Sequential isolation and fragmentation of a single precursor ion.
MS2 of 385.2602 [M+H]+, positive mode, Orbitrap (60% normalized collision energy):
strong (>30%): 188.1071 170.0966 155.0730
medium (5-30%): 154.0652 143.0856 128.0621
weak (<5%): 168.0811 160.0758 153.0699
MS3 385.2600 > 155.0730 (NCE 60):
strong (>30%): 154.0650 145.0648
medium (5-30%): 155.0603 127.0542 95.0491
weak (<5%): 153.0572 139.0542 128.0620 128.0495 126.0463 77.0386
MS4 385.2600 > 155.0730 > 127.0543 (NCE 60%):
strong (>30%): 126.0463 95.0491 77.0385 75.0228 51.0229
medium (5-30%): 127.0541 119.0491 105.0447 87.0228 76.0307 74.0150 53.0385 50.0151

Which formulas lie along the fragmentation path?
C22H33N4O2+ -(C11H24N3O2)-> C11H9N+ -(CH2N)-> C10H7+
1. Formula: C22H32N4O2
2. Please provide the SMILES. C1(NC(=O)c2cc(C)ccc2N2CCCC2)CCN(C2CCN(C)C2=O)CC1
